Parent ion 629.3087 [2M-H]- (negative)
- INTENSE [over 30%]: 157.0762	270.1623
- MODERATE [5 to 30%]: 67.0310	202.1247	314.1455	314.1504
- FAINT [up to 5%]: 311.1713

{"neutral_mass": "315.1583", "formula": "C17H21N3O3", "precursor_ion": "C34H41N6O6-", "fragments": "314.1504 C17H20N3O3-; 270.1623 C16H20N3O-; 202.1247 C13H16NO-; 157.0762 C10H9N2-; 67.0310 C3H3N2-", "smiles": "CC(C)CC(NC(=O)c1ccc(Cn2ccnc2)cc1)C(=O)O", "instrument": "Bruker timsTOF Pro 2", "collision_energy": "60 eV", "ccs": "258.9"}
